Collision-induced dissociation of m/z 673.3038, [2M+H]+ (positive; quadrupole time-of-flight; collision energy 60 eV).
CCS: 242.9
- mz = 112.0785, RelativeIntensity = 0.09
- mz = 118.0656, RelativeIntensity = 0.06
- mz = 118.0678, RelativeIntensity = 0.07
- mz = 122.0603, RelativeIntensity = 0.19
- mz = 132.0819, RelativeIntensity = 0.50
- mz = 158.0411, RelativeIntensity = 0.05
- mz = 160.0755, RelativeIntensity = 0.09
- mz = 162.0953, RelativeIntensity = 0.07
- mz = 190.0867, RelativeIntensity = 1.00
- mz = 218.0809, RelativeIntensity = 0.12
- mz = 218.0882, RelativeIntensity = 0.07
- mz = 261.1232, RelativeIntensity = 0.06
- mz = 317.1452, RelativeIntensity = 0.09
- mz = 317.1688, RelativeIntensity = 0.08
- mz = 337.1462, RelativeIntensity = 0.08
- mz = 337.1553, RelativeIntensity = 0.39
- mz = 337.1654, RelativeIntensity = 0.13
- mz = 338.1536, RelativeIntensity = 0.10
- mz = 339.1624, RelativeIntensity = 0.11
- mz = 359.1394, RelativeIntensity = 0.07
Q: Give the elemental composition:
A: C17H21FN2O4
Q: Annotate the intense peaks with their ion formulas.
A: 337.1553 C17H22FN2O4+, 261.1232 C14H17N2O3+, 218.0809 C12H12NO3+, 190.0867 C11H12NO2+, 160.0755 C10H10NO+, 132.0819 C6H11FNO+, 122.0603 C7H8NO+, 118.0678 C5H9FNO+
Q: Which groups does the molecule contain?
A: amide; lactam; benzene ring; morpholine
Q: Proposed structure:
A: FCC1CN(C(=O)COc2cccc(N3CCCC3=O)c2)CCO1
